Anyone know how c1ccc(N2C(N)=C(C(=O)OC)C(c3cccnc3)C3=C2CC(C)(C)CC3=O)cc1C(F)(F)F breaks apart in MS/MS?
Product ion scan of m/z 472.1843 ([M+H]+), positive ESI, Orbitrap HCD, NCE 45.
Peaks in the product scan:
**big peaks [> 30 %]** 80.049 [C5H6N+]; 361.116 [C19H16F3N2O2+]; 393.142 [C20H20F3N2O3+]; 440.157 [C24H21F3N3O2+]
**mid-size peaks [5–30 %]** 412.164 [C23H21F3N3O+]
